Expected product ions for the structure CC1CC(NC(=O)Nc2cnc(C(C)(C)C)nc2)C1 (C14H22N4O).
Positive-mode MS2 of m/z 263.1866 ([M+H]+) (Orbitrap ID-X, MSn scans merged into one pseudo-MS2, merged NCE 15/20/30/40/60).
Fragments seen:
BIG PEAKS (> 30 %): [263.187 [C14H23N4O+]	178.097 [C9H12N3O+]]
MID-SIZE PEAKS (5–30 %): [163.074 [C8H9N3O+]	57.070 [C4H9+]	137.095 [C7H11N3+]	152.118 [C8H14N3+]	148.050 [C7H6N3O+]	122.035 [C5H4N3O+]]
